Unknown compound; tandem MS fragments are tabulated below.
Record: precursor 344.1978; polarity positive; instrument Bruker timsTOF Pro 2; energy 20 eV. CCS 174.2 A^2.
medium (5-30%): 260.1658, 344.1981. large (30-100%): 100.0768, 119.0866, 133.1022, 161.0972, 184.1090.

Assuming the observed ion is [M+H]+, M is 344.1978 - 1.0073 = 343.1905 Da.
40 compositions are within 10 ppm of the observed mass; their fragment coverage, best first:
C12H25N9OS +0.7 ppm, 100%
C19H25N3O3 +2.7 ppm, 100%
C14H26ClN7O +5.2 ppm, 100%
C13H26N7O2P +5.7 ppm, 100%
Coverage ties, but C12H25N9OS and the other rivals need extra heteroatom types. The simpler C19H25N3O3 is right (+2.7 ppm; RDBE 9).
Candidate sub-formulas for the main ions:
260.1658 C16H22NO2+, loss of C3H4N2O
184.1090 C8H14N3O2+, loss of C11H12O
161.0972 C11H13O+, loss of C8H13N3O2
133.1022 C10H13+, loss of C9H13N3O3
119.0866 C9H11+, loss of C10H15N3O3
100.0768 C5H10NO+, loss of C14H16N2O2; methylene-morpholinium
Cleavage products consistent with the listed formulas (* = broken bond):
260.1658 *C1C(C)OCCN1C(=O)CCc1cc(C)cc(C)c1
184.1090 *N1CCOC(C)C1c1nc(C)no1
161.0972 *C(=O)CCc1cc(C)cc(C)c1
133.1022 *CCc1cc(C)cc(C)c1
Pretty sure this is Cc1cc(C)cc(CCC(=O)N2CCOC(C)C2c2nc(C)no2)c1 - formula checks out as C19H25N3O3.
